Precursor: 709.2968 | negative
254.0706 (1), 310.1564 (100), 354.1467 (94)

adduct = [2M-H]-
formula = C19H21N3O4
fragments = 354.1467 C19H20N3O4-; 310.1564 C18H20N3O2-
smiles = O=C(NC(CN1CCOCC1)c1ccccc1)c1ccc(C(=O)O)nc1
instrument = Bruker timsTOF Pro 2
collision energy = 40 eV
ccs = 272.2
